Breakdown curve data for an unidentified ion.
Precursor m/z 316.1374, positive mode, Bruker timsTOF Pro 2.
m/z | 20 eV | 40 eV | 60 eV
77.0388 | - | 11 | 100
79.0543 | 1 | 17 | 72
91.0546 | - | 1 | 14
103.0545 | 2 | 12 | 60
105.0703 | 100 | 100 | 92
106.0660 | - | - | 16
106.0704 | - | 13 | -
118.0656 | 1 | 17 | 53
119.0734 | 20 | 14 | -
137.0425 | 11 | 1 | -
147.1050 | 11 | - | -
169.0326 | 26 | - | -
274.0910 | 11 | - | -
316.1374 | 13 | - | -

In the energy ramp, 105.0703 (C8H9+) starts as the base peak and 77.0388 (C6H5+) ends as it.
Adduct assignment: [M+H-H2O]+
Write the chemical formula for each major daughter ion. 274.0910 C15H16NO2S+; 169.0326 C8H9O2S+; 147.1050 C10H13N+; 119.0734 C8H9N+; 118.0656 C8H8N+; 106.0660 C7H8N+; 105.0703 C8H9+; 103.0545 C8H7+
Provide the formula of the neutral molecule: C18H23NO3S
SMILES: CCC(O)CN(c1ccccc1)S(=O)(=O)c1cc(C)ccc1C
